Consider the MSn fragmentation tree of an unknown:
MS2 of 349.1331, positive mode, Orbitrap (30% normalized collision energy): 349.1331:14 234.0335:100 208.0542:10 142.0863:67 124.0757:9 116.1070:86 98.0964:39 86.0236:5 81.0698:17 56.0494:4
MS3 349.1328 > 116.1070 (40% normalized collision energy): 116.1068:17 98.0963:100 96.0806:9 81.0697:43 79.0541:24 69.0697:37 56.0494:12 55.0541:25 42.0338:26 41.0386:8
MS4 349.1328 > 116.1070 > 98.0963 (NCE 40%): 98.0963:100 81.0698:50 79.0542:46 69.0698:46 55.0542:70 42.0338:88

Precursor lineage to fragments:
C16H21N4O3S+ -(C10H7N3O2S)-> C6H14NO+ -(H2O)-> C6H12N+
ADDUCT: [M+H]+
FORMULA: C16H20N4O3S
NAME: 4-hydroxy-N-[5-(4-methoxyphenyl)-1,3,4-thiadiazol-2-yl]-3,3-dimethylpyrrolidine-1-carboxamide
SMILES: COc1ccc(-c2nnc(NC(=O)N3CC(O)C(C)(C)C3)s2)cc1
